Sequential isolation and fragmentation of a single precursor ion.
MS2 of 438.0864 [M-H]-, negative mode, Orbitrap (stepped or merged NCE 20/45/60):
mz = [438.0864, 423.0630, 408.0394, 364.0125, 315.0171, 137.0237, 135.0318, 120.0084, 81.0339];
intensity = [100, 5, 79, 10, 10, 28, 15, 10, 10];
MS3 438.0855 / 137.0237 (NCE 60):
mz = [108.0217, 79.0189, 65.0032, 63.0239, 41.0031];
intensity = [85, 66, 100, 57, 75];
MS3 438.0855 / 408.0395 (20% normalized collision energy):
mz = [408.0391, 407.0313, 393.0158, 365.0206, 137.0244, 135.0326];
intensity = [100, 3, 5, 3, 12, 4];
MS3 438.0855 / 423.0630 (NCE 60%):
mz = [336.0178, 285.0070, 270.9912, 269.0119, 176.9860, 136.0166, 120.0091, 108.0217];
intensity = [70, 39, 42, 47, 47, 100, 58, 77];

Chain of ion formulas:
C22H17ClN3O5-, minus C2H6 gives C20H11ClN3O5-
C22H17ClN3O5-, minus CH3 gives C21H14ClN3O5-
FORMULA: C22H18ClN3O5
SMILES: COc1cc(C(=O)Nc2ccc(Cl)c(-c3nc4ncccc4o3)c2)cc(OC)c1OC
